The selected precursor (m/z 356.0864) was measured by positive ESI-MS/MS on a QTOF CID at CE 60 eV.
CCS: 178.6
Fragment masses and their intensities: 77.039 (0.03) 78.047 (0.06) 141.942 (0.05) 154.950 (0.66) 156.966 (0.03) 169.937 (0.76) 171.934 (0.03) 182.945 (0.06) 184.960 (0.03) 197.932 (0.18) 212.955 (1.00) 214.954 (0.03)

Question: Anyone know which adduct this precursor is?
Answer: [M+H]+
Question: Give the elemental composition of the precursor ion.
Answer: C16H23BrNO3+
Question: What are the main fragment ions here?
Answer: 212.955 C8H6BrO2+, 197.932 C7H3BrO2+, 182.945 C7H4BrO+, 169.937 C6H3BrO+, 156.966 C6H6Br+, 154.950 C6H4Br+, 141.942 C5H3Br+, 78.047 C6H6+
Question: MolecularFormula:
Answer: C16H22BrNO3
Question: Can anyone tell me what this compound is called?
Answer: 4-bromo-N-(2-cyclohexyl-2-hydroxyethyl)-2-methoxybenzamide
Question: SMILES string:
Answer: COc1cc(Br)ccc1C(=O)NCC(O)C1CCCCC1
